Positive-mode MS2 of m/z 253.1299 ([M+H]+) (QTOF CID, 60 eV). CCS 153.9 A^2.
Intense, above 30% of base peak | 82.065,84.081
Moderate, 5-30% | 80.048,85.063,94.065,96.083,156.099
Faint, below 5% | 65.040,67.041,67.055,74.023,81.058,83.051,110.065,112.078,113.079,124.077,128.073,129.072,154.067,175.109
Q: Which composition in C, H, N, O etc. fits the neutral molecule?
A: C11H16N4O3
Q: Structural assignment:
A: O=C(O)C1CCCN(C(=O)CCn2cncn2)C1
Q: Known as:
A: 1-[3-(1H-1,2,4-triazol-1-yl)propanoyl]piperidine-3-carboxylic acid
